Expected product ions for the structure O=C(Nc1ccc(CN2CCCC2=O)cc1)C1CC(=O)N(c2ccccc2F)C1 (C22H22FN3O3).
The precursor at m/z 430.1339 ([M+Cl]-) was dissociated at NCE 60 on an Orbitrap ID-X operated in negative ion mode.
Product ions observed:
Mz = np.array([271.108, 243.113, 186.056, 84.045])
abundance = np.array([183, 140, 107, 999])
